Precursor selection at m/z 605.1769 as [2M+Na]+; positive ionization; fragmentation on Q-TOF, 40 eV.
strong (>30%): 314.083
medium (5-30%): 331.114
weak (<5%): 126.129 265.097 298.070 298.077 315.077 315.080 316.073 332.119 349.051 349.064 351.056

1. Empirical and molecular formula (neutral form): C15H17NO3S
2. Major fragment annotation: 314.083 C15H17NNaO3S+
3. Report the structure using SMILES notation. c1(C(=O)N(C)C(CO)c2ccc(OC)cc2)ccsc1
